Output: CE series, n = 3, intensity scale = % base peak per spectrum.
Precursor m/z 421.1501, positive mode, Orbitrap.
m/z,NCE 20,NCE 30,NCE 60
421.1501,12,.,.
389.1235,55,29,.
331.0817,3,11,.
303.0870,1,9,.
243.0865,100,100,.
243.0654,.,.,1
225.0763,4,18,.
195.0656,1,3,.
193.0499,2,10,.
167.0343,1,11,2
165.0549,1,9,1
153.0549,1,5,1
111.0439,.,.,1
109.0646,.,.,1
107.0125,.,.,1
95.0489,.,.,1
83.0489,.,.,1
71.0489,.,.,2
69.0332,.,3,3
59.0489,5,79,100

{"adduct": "[M+H]+", "fragments": "389.1235 C20H21O8+; 331.0817 C17H15O7+; 225.0763 C11H13O5+; 193.0499 C10H9O4+; 167.0343 C8H7O4+; 59.0489 C3H7O+", "formula": "C21H24O9", "class": "Carbonyl compounds", "smiles": "c1oc(CC(C)OC)c(OC)c(=O)c1C(=O)c1c(OC)cc(OC)cc1C(=O)OC"}
